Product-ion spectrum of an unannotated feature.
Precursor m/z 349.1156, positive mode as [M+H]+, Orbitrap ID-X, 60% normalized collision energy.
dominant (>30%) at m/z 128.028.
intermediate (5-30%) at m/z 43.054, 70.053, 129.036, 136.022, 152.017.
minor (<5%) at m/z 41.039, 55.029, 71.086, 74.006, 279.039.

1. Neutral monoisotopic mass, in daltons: 348.1079
2. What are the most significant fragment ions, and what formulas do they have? 152.017 C7H6NOS+; 128.028 C4H6N3S+; 43.054 C3H7+; 41.039 C3H5+
3. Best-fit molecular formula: C16H20N4OS2
4. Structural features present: thioether, benzene ring, thiazole
5. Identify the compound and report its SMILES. CC(C)CCSc1nnc(Cn2c(=O)sc3ccccc32)n1C
